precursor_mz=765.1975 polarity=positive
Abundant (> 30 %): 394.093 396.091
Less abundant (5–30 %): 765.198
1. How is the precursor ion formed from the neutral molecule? [2M+Na]+
2. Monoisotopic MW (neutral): 371.1037
3. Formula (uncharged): C19H18ClN3O3
4. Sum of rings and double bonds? 12
5. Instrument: Bruker timsTOF Pro 2
6. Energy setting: 20 eV
7. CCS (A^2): 267.1
